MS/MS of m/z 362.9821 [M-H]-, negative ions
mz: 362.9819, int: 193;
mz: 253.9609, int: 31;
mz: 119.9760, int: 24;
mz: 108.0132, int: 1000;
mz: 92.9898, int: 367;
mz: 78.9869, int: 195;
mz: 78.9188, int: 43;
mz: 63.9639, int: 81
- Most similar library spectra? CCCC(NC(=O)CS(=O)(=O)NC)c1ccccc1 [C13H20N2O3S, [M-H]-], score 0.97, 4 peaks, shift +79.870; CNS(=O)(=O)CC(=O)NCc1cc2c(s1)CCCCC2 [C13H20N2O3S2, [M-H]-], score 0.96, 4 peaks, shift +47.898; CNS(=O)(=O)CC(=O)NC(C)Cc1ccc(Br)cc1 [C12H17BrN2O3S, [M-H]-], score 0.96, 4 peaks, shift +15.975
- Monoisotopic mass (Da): 363.9893
- Give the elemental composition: C12H14BrFN2O3S
- Product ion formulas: 253.9609 C10H6BrFNO-, 108.0132 C2H6NO2S-, 92.9898 CH3NO2S-, 78.9869 CH3O2S-, 78.9188 Br-, 63.9639 O2S-
- Diagnostic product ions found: 78.9188 = bromide
- Structural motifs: amide; sulfonamide; benzene ring; aryl fluoride; aryl bromide
- Write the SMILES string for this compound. CNS(=O)(=O)CC(=O)NC1CC1c1ccc(Br)c(F)c1
- Instrument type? Bruker timsTOF Pro 2
- Energy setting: 20/40/60 eV combined
- Collision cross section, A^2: 179.7
